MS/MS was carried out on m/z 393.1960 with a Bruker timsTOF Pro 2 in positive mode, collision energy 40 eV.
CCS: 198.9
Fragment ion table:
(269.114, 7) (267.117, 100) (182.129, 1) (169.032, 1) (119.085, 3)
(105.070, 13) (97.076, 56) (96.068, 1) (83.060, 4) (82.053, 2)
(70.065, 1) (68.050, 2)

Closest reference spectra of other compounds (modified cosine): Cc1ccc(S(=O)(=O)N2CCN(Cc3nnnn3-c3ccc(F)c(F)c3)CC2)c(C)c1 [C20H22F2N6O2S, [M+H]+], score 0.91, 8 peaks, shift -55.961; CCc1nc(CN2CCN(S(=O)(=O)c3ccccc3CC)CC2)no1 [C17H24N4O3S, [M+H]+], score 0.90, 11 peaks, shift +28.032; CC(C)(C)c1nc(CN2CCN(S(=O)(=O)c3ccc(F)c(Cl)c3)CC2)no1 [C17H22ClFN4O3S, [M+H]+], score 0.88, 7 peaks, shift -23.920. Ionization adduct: [M+H]+. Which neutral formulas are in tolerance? C19H28N4O3S (+1.3 ppm), C17H33N2O4PS (-2.9 ppm), C15H32F3N2O2PS (+3.3 ppm), C12H31ClFN6O3P (+5.0 ppm), C16H29ClF4N2O2 (+8.6 ppm); 86 CHNOPSFCl formulas within 10 ppm. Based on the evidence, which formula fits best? C19H28N4O3S. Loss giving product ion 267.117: C6H10N2O. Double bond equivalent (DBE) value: 8. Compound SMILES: Cc1ccc(C)c(S(=O)(=O)N2CCN(Cc3noc(C(C)(C)C)n3)CC2)c1.
